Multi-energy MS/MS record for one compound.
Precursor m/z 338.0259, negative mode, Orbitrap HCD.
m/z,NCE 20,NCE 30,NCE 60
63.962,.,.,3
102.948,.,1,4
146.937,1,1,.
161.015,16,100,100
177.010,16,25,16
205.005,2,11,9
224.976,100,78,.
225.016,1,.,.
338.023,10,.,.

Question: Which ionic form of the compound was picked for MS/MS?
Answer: [M-H]-
Question: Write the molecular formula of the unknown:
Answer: C15H14ClNO4S
Question: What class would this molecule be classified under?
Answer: Naphthalene sulfonic acids and derivatives
Question: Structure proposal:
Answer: O=C(O)C1CCCN1S(=O)(=O)c1cccc2cccc(Cl)c12
